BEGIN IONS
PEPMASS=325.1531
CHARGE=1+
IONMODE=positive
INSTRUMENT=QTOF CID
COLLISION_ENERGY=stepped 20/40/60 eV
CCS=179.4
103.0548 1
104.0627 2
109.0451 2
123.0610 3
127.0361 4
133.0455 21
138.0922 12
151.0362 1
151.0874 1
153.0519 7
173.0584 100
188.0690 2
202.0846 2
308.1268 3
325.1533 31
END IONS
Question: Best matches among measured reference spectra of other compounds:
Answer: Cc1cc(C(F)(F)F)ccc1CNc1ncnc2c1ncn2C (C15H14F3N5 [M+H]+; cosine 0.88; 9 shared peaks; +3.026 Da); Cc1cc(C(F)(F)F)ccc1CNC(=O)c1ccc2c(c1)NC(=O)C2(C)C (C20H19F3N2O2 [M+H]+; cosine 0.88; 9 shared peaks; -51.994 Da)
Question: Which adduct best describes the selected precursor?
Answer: [M+H]+
Question: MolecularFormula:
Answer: C17H19F3N2O
Question: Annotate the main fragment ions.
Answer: 173.0584 C9H8F3+; 138.0922 C8H12NO+
Question: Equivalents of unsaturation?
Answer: 8
Question: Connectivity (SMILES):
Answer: Cc1cc(C(F)(F)F)ccc1CNCc1noc2c1CCCC2
